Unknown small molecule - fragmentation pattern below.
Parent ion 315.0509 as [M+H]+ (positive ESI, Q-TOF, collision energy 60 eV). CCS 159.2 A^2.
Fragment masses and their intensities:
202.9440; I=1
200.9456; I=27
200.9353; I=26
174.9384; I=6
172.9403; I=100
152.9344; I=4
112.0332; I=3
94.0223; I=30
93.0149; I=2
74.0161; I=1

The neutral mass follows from [M+H]+ as 315.0509 - 1.0073 = 314.0436 Da.
The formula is C13H16BrFN2O (+2.0 ppm, RDBE 6).
Fragment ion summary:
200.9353 C7H3BrFO+, loss of C6H14N2
172.9403 C6H3BrF+, loss of C7H14N2O
94.0223 C6H3F+, loss of C7H14BrN2O
Fragment-to-structure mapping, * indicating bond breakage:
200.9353 *C(=O)c1cc(F)ccc1Br
172.9403 *c1cc(F)ccc1Br
94.0223 *c1ccc(F)cc1*
Confirmed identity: 1-[1-(2-bromo-5-fluorobenzoyl)piperidin-4-yl]methanamine, C13H16BrFN2O, NCC1CCN(C(=O)c2cc(F)ccc2Br)CC1
